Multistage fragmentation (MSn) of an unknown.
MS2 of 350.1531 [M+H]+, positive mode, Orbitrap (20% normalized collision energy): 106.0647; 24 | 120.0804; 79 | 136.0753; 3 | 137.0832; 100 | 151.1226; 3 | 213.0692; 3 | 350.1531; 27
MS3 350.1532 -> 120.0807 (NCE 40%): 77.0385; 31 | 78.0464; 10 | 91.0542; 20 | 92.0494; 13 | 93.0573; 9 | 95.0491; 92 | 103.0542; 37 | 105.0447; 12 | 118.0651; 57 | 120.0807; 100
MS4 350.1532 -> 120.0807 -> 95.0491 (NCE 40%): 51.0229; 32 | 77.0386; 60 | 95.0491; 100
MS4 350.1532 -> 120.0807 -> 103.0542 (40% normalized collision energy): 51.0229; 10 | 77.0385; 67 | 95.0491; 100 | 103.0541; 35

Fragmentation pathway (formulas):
C17H24N3O3S+ -(C9H14N2O3S)-> C8H10N+ -(H3N)-> C8H7+
Neutral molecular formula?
C17H23N3O3S
Annotation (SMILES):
n1(C)cc(S(=O)(=O)N(CCO)c2ccccc2)c(C2CCCC2)n1
